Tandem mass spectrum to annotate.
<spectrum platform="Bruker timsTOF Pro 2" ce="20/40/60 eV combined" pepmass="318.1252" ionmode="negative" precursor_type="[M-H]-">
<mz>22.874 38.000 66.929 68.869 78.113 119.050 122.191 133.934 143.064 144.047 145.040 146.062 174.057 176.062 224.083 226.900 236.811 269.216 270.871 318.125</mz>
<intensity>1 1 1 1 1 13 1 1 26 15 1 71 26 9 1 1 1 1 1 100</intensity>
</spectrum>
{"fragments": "174.057 C10H8NO2-, 146.062 C9H8NO-, 144.047 C9H6NO-, 143.064 C9H7N2-, 119.050 C8H7O-", "formula": "C19H17N3O2", "rdbe": "13", "groups": "lactam; aniline nitrogen; benzene ring; pyridine", "smiles": "CC(Nc1ccc2ccccc2n1)c1ccc2c(c1)NC(=O)CO2", "name": "6-{1-[(quinolin-2-yl)amino]ethyl}-3,4-dihydro-2H-1,4-benzoxazin-3-one"}
